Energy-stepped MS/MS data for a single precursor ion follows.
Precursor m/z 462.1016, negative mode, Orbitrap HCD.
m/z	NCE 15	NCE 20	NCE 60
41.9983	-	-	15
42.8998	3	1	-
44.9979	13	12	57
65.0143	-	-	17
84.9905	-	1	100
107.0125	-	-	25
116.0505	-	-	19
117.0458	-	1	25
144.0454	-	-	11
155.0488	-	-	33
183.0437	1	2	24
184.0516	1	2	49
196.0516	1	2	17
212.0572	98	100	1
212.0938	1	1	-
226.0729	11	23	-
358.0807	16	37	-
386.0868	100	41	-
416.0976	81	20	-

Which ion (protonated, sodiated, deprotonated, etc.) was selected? [M+HCOO]-
Assign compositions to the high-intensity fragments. 416.0976 C19H13F3N5O3-, 226.0729 C11H8N5O-, 212.0572 C10H6N5O-, 84.9905 CF3O-, 41.9983 CNO-
Empirical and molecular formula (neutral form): C19H14F3N5O3
Which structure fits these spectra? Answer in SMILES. O=c1c2nnn(-c3ccccc3)c2ncn1CC(O)c1ccc(OC(F)(F)F)cc1
